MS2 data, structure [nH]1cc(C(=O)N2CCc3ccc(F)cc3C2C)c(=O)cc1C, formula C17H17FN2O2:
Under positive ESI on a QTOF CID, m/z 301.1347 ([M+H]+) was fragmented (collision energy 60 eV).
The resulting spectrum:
s, above 30% of base peak: 92.0500, 109.0452, 136.0395 | m, 5-30%: 80.0501, 108.0453, 118.0650, 128.0626, 133.0448, 134.0533, 137.0642, 147.0599, 149.0778
CCS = 170.6
